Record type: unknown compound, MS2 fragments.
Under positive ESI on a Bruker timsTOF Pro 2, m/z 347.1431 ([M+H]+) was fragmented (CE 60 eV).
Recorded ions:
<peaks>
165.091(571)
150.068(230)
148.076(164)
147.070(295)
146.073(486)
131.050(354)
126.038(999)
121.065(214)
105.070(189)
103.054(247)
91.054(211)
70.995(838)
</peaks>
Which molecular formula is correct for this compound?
C18H22N2O3S
So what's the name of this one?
1-(6,7-dimethoxy-1,2,3,4-tetrahydroisoquinolin-2-yl)-2-(2-ethyl-1,3-thiazol-4-yl)ethan-1-one
Candidate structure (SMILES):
C(C(=O)N1CCc2cc(OC)c(OC)cc2C1)c1csc(CC)n1
